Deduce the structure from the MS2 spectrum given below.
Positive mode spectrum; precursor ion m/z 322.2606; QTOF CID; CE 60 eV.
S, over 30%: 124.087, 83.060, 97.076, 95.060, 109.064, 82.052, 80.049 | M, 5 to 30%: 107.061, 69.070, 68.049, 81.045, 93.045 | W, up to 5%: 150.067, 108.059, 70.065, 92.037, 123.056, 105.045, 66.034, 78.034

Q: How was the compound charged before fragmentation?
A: [M+H]+
Q: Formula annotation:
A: C17H31N5O
Q: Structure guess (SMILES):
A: CN(C)C(CNC(=O)NC1CCC(C)(C)CC1)c1cnn(C)c1
